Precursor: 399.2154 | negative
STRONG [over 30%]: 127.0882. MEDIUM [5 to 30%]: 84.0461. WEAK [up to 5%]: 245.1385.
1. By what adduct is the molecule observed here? [M-H]-
2. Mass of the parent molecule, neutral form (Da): 400.2223
3. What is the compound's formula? C20H28N6O3
4. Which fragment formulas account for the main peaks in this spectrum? 127.0882 C6H11N2O-, 84.0461 C4H6NO-
5. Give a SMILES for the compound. C1(C)CN(C(=O)Nc2ccc(N3CCN(C(=O)C4CC4)CC3)nc2)CC1C(N)=O
6. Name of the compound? (3S,4S)-N1-[6-(4-cyclopropanecarbonylpiperazin-1-yl)pyridin-3-yl]-4-methylpyrrolidine-1,3-dicarboxamide
7. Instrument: Bruker timsTOF Pro 2
8. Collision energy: 40 eV
9. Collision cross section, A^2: 212.7
